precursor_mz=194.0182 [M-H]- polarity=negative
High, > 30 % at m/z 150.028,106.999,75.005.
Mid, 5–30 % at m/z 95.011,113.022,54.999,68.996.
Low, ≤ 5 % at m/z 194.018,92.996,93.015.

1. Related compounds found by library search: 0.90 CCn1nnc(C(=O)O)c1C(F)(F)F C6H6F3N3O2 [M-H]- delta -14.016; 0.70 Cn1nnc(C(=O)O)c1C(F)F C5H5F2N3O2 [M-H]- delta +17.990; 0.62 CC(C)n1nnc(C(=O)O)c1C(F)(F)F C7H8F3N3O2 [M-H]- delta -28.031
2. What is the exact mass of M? 195.0256
3. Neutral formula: C5H4F3N3O2
4. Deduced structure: c1(C(=O)O)nnn(C)c1C(F)(F)F
5. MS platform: Orbitrap ID-X
6. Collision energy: merged NCE 15/20/60
